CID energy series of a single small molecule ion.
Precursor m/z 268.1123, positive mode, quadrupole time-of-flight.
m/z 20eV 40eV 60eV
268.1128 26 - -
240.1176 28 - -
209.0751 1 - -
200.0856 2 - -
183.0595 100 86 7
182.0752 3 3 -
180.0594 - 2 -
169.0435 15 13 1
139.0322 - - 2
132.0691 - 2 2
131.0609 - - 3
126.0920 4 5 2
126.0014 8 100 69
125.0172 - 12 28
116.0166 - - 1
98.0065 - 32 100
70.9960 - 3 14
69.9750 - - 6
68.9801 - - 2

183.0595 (C8H11N2OS+) is most intense at low collision energy but is overtaken by 98.0065 (C4H4NS+) at high collision energy.
ADDUCT	[M+H]+
FRAGMENTS	240.1176 C11H18N3OS+, 183.0595 C8H11N2OS+, 169.0435 C7H9N2OS+, 126.0014 C5H4NOS+, 125.0172 C5H5N2S+, 98.0065 C4H4NS+
FORMULA	C12H17N3O2S
SMILES	CCC1C(=O)N(C)CCN1C(=O)c1cc(C)sn1
NAME	3-ethyl-1-methyl-4-(5-methyl-1,2-thiazole-3-carbonyl)piperazin-2-one
